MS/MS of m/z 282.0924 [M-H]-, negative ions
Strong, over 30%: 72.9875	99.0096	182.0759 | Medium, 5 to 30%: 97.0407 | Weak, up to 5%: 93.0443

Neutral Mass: 283.0991
Candidate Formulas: C12H17N3O3S (+2.2 ppm), C17H14FNO2 (-4.2 ppm), C10H19FNO5P (+4.2 ppm), C14H18ClNO3 (+7.6 ppm), C14H15F2NO3 (-8.2 ppm); 29 CHNOPSFCl formulas within 10 ppm
Formula: C12H17N3O3S
Fragments: 182.0759 C8H12N3S-; 99.0096 C4H3O3-
Smiles: O=C(O)CCC(=O)Nc1nnc(C2CCCCC2)s1
Instrument: Bruker timsTOF Pro 2
Collision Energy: 40 eV
Ccs: 169.9
